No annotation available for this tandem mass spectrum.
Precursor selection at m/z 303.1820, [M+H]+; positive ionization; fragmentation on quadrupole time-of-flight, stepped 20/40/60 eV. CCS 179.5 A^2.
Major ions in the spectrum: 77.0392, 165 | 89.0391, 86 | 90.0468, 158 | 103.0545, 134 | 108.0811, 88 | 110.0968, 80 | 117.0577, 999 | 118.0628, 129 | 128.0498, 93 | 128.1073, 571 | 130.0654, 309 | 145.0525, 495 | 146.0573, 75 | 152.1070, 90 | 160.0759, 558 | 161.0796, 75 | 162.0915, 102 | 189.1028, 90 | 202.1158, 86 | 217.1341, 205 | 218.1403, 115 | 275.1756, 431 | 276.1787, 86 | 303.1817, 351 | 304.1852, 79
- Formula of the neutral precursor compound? C16H22N4O2
- What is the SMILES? c1ccc(OC)cc1-n1cc(CN2CC(C)OC(C)C2)nn1
